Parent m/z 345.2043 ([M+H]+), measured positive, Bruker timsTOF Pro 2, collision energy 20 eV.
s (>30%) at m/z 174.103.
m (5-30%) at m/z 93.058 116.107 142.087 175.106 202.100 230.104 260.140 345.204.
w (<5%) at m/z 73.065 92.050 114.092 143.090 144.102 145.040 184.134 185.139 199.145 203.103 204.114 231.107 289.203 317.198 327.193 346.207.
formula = C17H24N6O2
smiles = C1N(C(=O)C(CC)Nc2nnnn2-c2ccccc2)CCOC1(C)C
